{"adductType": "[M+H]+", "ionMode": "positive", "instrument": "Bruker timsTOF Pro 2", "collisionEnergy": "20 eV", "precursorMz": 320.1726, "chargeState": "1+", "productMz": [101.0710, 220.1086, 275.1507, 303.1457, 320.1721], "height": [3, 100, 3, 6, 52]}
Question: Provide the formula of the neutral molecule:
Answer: C15H21N5O3
Question: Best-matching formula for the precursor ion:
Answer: C15H22N5O3+
Question: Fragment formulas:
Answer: 303.1457 C15H19N4O3+, 275.1507 C14H19N4O2+, 220.1086 C11H14N3O2+
Question: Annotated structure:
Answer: Cc1nc(N2CCOCC2)ccc1NC(=O)NC1(C(N)=O)CC1
